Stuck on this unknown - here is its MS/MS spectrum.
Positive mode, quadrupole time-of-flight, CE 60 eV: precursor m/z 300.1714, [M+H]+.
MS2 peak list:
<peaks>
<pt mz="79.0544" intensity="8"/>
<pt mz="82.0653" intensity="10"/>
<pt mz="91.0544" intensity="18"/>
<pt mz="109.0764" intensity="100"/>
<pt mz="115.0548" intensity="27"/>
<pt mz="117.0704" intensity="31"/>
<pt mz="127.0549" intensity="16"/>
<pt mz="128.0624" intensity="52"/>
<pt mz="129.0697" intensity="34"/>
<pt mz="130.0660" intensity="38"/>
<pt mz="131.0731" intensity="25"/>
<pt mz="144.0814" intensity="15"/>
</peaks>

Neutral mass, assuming [M+H]+: 300.1714 - 1.0073 = 299.1641 Da.
Of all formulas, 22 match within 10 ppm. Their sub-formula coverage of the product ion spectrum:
C10H21N9S +0.2 ppm, 96%
C17H21N3O2 +2.5 ppm, 100%
C12H19F2N7 -9.6 ppm, 96%
Record: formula C17H21N3O2; mass accuracy +2.5 ppm; RDBE 9; chosen by fragment support.
Reading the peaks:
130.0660 C9H8N+, loss of C8H14N2O2
129.0697 C10H9+, loss of C7H13N3O2
128.0624 C10H8+, loss of C7H14N3O2
117.0704 C9H9+, loss of C8H13N3O2
109.0764 C6H9N2+, loss of C11H13NO2
Likely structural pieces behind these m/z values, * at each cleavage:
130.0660 *C1c2ccccc2CCN1*
109.0764 *Cn1nc(C)cc1C
Here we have 2-(3,5-dimethyl-1H-pyrazol-1-yl)-1-[1-(hydroxymethyl)-1,2,3,4-tetrahydroisoquinolin-2-yl]ethan-1-one, C17H21N3O2, whose SMILES is Cc1cc(C)n(CC(=O)N2CCc3ccccc3C2CO)n1.
